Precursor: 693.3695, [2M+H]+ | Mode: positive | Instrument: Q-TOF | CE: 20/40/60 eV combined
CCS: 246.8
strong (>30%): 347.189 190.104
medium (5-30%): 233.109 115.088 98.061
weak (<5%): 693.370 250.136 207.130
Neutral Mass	346.1805
Formula	C18H23FN4O2
Fragments	250.136 C13H17FN3O+, 115.088 C5H11N2O+, 98.061 C5H8NO+
Groups	lactam, urea, benzene ring, indole, aryl fluoride
Smiles	CC(Cc1cn(C)c2ccc(F)cc12)NC(=O)NC1CC(=O)N(C)C1
